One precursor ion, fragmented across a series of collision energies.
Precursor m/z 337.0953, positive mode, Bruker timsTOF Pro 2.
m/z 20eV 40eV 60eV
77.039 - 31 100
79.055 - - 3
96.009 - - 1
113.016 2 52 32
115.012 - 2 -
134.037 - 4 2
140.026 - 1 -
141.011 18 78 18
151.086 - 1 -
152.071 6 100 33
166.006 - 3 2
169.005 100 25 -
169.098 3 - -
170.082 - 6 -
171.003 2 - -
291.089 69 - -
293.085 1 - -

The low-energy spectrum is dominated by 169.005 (C8H6ClO2+), the high-energy spectrum by 77.039 (C6H5+).
{"adduct": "[M+H]+", "fragments": "291.089 C15H16ClN2O2+; 169.005 C8H6ClO2+; 152.071 C8H10NO2+; 141.011 C7H6ClO+; 113.016 C6H6Cl+; 77.039 C6H5+", "formula": "C16H17ClN2O4", "smiles": "CC(C)(C)c1cc(C(=O)NC(C(=O)O)c2ccc(Cl)cc2)no1"}
